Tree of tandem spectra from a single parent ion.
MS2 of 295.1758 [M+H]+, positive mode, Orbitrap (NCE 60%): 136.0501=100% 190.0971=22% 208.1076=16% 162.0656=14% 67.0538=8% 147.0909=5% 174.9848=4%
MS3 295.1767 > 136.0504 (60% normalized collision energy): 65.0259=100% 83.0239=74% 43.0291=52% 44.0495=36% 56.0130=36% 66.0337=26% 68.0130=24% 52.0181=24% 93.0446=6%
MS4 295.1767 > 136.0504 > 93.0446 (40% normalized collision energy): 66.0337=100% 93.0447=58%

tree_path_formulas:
C14H23N4O3+ -(C8H17NO2)-> C6H6N3O+ -(CHNO)-> C5H5N2+
1. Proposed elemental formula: C14H22N4O3
2. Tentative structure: Cn1nc(C2CCCOC2)cc1NC(=O)N1CCCCO1
